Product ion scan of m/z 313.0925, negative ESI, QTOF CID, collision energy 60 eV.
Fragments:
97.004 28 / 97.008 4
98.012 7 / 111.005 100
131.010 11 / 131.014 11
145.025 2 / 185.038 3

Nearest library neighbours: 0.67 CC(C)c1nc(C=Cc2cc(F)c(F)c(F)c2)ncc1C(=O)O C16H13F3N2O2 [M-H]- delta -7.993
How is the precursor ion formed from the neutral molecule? [M-H]-
Candidate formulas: C15H17ClF2N2O (+0.1 ppm), C14H18O8 (-1.2 ppm), C10H23ClN4OS2 (-1.3 ppm), C13H13F3N4O2 (+2.3 ppm), C12H23FO4S2 (-7.7 ppm); 52 CHNOPSFCl formulas within 10 ppm
From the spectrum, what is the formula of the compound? C13H13F3N4O2
What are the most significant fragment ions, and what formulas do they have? 131.010 C6H2F3-, 111.005 C6HF2-
Loss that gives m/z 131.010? C7H10N4O2
What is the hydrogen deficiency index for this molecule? 8
Predicted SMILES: Cc1noc(CNC(=O)N(C)Cc2cc(F)c(F)c(F)c2)n1
